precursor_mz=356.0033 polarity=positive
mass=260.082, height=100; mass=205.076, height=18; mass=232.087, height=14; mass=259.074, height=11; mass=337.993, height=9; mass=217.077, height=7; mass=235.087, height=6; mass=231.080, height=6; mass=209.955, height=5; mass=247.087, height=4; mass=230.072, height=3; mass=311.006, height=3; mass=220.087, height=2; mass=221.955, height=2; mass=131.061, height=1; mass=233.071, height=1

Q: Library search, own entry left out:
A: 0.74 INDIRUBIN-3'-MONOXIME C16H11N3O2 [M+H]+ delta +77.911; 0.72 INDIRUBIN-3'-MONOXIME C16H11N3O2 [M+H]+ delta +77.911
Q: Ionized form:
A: [M+H]+
Q: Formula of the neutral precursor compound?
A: C16H10BrN3O2
Q: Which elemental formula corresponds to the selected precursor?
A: C16H11BrN3O2+
Q: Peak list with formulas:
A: 260.082 C16H10N3O+; 259.074 C16H9N3O+; 232.087 C15H10N3+
Q: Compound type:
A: Organoheterocyclic compounds > Indoles and derivatives > Hydroxyindoles
Q: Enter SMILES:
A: O=Nc1c(-c2c(O)[nH]c3cc(Br)ccc23)[nH]c2ccccc12
Q: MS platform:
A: Orbitrap ID-X
Q: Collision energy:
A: NCE 60%
